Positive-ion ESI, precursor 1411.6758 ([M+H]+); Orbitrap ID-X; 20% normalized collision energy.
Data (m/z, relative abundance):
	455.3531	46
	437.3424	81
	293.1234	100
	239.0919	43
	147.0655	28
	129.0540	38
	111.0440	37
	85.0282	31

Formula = C66H106O32
Smiles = CC1OC(OC2C(C)OC(OC3C(OC(=O)C45CCC(C)(C)CC4C4=CCC6C7(C)CCC(OC8OC(C(=O)O)C(O)C(O)C8OC8OC(CO)C(O)C(OC9OC(C)C(O)C(O)C9O)C8O)C(C)(CO)C7CCC6(C)C4(C)CC5)OC(CO)C(O)C3O)C(O)C2O)C(O)C(O)C1O
